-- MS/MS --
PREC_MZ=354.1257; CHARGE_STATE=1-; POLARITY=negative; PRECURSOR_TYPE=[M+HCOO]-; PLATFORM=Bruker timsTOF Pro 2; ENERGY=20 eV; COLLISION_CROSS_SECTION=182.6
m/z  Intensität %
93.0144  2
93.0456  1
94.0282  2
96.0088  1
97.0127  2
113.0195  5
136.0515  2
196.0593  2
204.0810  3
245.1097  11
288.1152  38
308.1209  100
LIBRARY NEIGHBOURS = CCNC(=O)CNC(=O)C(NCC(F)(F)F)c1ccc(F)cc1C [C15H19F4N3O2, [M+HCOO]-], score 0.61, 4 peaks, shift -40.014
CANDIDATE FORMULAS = C15H17F2N3O2 (-4.5 ppm), C17H21ClFNO (-6.7 ppm), C11H21FN3O4P (+6.9 ppm); 34 CHNOPSFCl formulas within 10 ppm
FORMULA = C15H17F2N3O2
NEUTRAL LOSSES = CH2O2 (formic acid from the adduct) to 308.1209
RDBE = 8
SMILES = CCC(NC(=O)NCc1cc(C)no1)c1cc(F)ccc1F
